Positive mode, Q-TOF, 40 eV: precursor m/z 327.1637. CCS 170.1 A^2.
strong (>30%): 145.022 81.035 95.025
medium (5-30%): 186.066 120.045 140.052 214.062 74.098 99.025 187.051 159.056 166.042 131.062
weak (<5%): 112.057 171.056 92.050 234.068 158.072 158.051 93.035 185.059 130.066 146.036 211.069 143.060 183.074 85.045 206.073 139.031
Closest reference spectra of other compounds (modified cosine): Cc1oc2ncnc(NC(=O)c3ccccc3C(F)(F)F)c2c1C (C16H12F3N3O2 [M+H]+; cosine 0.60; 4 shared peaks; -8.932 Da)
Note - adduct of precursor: [M+H]+
Assigned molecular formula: C15H20F2N4O2
Rings/DBs: 7
SMILES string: FC(F)n1nccc1C(=O)NCC(c1ccco1)N(CC)CC
Name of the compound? N-[2-(diethylamino)-2-(furan-2-yl)ethyl]-1-(difluoromethyl)-1H-pyrazole-5-carboxamide
